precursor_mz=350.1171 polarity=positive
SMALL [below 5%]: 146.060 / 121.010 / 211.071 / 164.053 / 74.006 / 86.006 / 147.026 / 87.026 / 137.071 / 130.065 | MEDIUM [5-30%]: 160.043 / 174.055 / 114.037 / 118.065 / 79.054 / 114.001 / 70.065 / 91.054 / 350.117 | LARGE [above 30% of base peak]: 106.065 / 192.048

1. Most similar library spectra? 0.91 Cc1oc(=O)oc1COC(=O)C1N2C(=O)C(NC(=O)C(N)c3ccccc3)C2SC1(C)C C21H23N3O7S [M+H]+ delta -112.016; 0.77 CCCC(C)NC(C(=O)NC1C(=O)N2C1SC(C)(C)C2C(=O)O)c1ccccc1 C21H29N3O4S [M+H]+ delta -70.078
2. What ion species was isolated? [M+H]+
3. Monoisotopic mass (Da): 349.1096
4. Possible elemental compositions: C16H19N3O4S (+0.6 ppm), C13H20FN3O5S (-2.7 ppm), C18H21Cl2N3 (-4.1 ppm); 47 CHNOPSFCl formulas within 5 ppm
5. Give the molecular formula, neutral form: C16H19N3O4S
6. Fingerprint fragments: 91.054 = benzyl/tropylium
7. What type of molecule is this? Lactams / Beta lactams
8. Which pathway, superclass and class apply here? Amino acids and Peptides / β-lactams
9. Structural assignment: CC1(C)SC2C(NC(=O)C(N)c3ccccc3)C(=O)N2C1C(=O)O
10. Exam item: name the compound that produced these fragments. Ampicillin
11. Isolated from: Streptomyces niveus, Streptomyces koyangensis, Streptomyces hygroscopicus and 1 more
12. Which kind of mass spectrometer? Orbitrap ID-X
13. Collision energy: stepped or merged NCE 15/20/60
